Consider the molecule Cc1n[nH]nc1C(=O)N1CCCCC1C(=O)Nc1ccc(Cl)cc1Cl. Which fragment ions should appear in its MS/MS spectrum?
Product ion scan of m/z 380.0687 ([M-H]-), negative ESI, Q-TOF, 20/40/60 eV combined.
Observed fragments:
82.030=3 123.996=6 135.056=3 159.973=60 163.088=6 191.083=6 219.089=100 380.068=5
CCS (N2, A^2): 187.0
